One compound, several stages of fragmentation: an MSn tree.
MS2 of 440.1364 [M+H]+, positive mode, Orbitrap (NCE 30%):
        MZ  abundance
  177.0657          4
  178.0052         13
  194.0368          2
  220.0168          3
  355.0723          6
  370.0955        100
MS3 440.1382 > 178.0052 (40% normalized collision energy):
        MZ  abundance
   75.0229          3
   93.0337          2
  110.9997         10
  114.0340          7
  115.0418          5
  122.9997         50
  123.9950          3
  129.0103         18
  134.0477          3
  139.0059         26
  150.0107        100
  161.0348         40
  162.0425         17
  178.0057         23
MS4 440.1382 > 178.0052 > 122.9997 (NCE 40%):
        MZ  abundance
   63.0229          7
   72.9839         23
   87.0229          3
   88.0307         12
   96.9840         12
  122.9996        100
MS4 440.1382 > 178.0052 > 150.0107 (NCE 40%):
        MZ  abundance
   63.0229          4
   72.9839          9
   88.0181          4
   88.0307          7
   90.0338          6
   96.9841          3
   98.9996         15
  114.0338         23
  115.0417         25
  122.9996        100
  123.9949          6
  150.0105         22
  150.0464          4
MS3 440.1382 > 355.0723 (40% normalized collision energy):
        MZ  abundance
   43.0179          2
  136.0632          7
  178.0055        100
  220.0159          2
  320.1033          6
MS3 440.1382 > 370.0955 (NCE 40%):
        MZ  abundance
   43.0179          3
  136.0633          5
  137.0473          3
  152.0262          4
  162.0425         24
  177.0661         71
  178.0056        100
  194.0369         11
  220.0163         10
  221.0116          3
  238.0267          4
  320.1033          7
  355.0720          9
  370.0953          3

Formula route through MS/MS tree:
C23H23ClN3O4+ -(C14H18N2O3)-> C9H5ClNO+ -(C2HNO)-> C7H4Cl+
C23H23ClN3O4+ -(C14H18N2O3)-> C9H5ClNO+ -(CO)-> C8H5ClN+
C23H23ClN3O4+ -(C4H6O)-> C19H17ClN3O3+
Formula	C23H22ClN3O4
Smiles	Cc1onc(-c2ccccc2Cl)c1C(=O)Nc1ccc2c(c1)OCC(C)(C)C(=O)N2C
